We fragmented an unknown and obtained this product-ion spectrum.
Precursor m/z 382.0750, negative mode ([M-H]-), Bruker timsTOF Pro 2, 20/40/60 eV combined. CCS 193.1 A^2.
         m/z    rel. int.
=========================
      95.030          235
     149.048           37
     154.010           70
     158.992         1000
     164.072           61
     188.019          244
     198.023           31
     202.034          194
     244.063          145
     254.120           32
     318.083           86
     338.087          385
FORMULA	C17H18FNO6S
SMILES	COc1ccc(CN(C)S(=O)(=O)c2ccc(F)c(C(=O)O)c2)cc1OC
